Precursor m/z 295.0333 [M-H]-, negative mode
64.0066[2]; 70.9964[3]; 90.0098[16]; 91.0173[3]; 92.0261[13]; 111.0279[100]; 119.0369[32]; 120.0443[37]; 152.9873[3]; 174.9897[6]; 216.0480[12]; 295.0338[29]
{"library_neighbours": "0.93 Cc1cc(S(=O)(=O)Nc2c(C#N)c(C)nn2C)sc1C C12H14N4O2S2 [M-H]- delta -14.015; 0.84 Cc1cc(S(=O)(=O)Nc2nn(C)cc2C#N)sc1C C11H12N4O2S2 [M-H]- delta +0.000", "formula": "C11H12N4O2S2", "smiles": "Cc1cc(S(=O)(=O)Nc2c(C#N)cnn2C)sc1C", "name": "N-(4-cyano-1-methyl-1H-pyrazol-5-yl)-4,5-dimethylthiophene-2-sulfonamide", "instrument": "Bruker timsTOF Pro 2", "collision_energy": "40 eV", "ccs": "161.5"}
